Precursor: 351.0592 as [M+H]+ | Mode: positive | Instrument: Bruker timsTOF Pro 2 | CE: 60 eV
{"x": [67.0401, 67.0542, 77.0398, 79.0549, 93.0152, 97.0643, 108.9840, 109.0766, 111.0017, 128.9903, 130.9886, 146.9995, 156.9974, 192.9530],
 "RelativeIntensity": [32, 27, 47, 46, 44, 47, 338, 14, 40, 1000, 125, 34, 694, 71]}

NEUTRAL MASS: 350.0503
FORMULA: C13H16ClFN2O4S
FRAGMENTS: 192.9530 C6H3ClFO2S+; 128.9903 C6H3ClF+; 108.9840 C6H2Cl+
SMILES: NC(=O)C1(CNS(=O)(=O)c2ccc(F)c(Cl)c2)CCOCC1
